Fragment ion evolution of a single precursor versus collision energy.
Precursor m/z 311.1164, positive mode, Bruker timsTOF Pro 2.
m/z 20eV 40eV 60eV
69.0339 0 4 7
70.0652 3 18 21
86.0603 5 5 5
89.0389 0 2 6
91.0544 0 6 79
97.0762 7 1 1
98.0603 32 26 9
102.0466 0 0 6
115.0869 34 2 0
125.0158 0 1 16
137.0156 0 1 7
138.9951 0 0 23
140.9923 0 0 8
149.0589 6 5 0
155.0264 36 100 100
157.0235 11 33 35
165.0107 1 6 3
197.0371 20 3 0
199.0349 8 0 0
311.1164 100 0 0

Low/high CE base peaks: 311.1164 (C15H20ClN2O3+) / 155.0264 (C8H8ClO+).
Adduct	[M+H]+
Formula	C15H19ClN2O3
Smiles	N(C(=O)C1CCNC1)C(CC(=O)OC)c1ccc(Cl)cc1
